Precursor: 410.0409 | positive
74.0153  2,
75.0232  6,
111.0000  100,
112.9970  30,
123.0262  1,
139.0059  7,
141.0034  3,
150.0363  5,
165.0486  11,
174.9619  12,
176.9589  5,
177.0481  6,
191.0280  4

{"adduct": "[M+H]+", "formula": "C17H16ClN3O3S2", "rdbe": "11", "smiles": "Clc1ccc(S(=O)(=O)N(C)CC(=O)Nc2nc3c(C)cccc3s2)cc1", "instrument": "Bruker timsTOF Pro 2", "collision_energy": "60 eV", "ccs": "193.8"}
